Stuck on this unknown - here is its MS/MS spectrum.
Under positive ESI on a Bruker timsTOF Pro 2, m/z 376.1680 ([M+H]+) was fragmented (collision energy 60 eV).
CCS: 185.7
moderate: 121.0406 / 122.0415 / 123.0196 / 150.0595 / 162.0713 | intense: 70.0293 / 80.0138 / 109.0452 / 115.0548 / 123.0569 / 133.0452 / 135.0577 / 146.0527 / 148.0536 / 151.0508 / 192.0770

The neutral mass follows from [M+H]+ as 376.1680 - 1.0073 = 375.1607 Da.
Even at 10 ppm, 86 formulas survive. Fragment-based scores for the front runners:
C16H23F2N3O5 +0.4 ppm, 100%
C17H27FNO5P -1.0 ppm, 96%
C12H22FN9O2S +1.6 ppm, 100%
C19H22FN3O4 +3.4 ppm, 100%
While C19H22FN3O4 and C16H23F2N3O5 explain an equal share of the peaks, the assignment goes to C19H22FN3O4 (+3.4 ppm, RDBE 10).
Main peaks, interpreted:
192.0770 C9H10N3O2+, loss of C10H13FO2
162.0713 C10H9FN+, loss of C9H14N2O4
146.0527 C10H7F+, loss of C9H16N3O4
133.0452 C9H6F+, loss of C10H17N3O4
115.0548 C9H7+, loss of C10H16FN3O4
109.0452 C7H6F+, loss of C12H17N3O4; fluorobenzyl
70.0293 C3H4NO+, loss of C16H19FN2O3
These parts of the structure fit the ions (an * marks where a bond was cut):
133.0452 *C(C)C(*)c1cccc(F)c1
109.0452 *C(*)c1cccc(F)c1
These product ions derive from COCCn1nc(C(=O)N2CCOC(c3cccc(F)c3)C2C)ccc1=O, molecular formula C19H22FN3O4.
